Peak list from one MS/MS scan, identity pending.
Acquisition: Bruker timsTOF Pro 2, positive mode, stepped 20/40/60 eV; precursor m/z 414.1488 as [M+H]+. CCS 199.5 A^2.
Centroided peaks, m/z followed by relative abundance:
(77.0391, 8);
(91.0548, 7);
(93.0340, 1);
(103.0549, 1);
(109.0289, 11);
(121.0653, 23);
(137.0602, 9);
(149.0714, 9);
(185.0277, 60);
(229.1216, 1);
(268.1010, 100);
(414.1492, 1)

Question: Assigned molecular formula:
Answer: C21H23N3O4S
Question: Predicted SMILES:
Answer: CCOc1ccc(S(=O)(=O)N2CCCCC2c2nc(-c3ccccc3)no2)cc1
